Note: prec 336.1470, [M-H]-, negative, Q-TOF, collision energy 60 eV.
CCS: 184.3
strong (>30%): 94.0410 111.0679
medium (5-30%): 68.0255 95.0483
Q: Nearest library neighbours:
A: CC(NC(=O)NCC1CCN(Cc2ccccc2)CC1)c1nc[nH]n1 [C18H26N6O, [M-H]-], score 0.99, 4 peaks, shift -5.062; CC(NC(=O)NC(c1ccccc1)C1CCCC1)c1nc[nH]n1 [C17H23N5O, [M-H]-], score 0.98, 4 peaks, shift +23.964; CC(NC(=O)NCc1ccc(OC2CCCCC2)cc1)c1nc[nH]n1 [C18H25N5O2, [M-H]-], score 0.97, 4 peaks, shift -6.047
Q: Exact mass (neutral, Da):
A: 337.1539
Q: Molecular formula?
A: C18H19N5O2
Q: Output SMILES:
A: CC(NC(=O)NCc1ccc(Oc2ccccc2)cc1)c1nc[nH]n1
